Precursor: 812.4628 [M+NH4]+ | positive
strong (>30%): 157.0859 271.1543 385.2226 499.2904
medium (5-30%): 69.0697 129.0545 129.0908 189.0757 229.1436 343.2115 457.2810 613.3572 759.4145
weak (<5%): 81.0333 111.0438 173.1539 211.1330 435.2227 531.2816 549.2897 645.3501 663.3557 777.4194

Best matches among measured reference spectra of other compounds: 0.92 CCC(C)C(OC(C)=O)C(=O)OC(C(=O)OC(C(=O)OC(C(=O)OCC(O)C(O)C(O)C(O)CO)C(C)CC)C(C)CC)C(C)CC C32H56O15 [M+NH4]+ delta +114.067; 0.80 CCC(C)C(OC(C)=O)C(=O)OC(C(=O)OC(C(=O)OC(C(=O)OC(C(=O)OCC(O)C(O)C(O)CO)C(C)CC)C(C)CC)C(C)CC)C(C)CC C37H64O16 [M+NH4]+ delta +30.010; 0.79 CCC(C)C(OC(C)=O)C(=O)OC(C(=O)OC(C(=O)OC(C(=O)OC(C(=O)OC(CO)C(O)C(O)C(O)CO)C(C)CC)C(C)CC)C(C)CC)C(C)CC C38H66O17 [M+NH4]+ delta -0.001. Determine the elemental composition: C38H66O17. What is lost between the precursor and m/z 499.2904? C12H27NO8. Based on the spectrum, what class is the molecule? Hexacarboxylic acids and derivatives. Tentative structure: CCC(C)C(OC(C)=O)C(=O)OC(C(=O)OC(C(=O)OC(C(=O)OC(C(=O)OCC(O)C(O)C(O)C(O)CO)C(C)CC)C(C)CC)C(C)CC)C(C)CC. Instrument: Orbitrap ID-X. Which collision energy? NCE 15%.
